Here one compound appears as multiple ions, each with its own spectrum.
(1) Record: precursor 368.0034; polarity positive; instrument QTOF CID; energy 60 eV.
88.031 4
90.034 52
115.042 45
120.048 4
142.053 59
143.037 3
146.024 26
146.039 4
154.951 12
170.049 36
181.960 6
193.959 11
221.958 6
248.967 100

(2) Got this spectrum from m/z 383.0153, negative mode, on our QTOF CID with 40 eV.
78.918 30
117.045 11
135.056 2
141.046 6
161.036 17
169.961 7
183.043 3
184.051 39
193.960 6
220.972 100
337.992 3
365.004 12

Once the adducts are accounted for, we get 384.0227 from 368.0034 as [M+H-NH3]+, 384.0226 from 383.0153 as [M-H]-.
Formula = C17H13BrN4O2
Fragments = from the [M-H]- precursor, 365.004 C17H10BrN4O-, 220.972 C9H6BrN2-, 184.051 C10H6N3O-, 161.036 C8H5N2O2-, 78.918 Br-
Smiles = NC(=O)c1ccccc1NC(=O)c1cnn(-c2cccc(Br)c2)c1
